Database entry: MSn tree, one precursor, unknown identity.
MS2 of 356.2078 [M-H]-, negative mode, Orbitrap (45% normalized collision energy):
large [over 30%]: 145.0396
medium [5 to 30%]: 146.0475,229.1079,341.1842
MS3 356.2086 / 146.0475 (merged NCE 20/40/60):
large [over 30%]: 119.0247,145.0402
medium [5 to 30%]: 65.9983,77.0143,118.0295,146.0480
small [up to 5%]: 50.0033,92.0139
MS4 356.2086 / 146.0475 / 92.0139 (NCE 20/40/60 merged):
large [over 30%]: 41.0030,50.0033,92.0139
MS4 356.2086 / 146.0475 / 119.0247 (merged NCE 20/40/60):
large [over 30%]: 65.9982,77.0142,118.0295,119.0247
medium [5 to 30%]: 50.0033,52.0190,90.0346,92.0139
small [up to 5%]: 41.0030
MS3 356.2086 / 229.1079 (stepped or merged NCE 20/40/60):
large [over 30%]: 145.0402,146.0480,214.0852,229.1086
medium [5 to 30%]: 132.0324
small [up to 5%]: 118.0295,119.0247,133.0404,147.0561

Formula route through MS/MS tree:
C19H26N5O2-, minus C7H13NO gives C12H13N4O-
What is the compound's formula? C19H27N5O2. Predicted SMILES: COc1ccc2nc(CN3CCN(CC(=O)N4CCCC4)CC3)[nH]c2c1.
